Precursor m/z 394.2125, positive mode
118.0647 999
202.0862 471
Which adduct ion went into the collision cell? [M+H]+. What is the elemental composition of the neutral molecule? C23H27N3O3. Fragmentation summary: 202.0862 C12H12NO2+, 118.0647 C8H8N+. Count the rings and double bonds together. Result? 12. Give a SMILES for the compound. CCC(=O)N1CCc2c(C(=O)N3CCN(c4ccccc4OC)CC3)cccc21. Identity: 1-{4-[4-(2-METHOXYPHENYL)PIPERAZINE-1-CARBONYL]-2,3-DIHYDRO-1H-INDOL-1-YL}PROPAN-1-ONE. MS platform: Orbitrap ID-X. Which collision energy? NCE 60%.
